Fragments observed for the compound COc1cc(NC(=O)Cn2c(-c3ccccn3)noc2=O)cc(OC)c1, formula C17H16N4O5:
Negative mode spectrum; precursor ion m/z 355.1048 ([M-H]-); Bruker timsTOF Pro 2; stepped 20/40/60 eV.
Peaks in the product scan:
355.105 [686] = C17H15N4O5-, 235.073 [522], 207.078 [213], 176.047 [106] = C8H6N3O2-, 162.031 [999] = C7H4N3O2-, 152.072 [178] = C8H10NO2-, 137.048 [147], 103.030 [136]
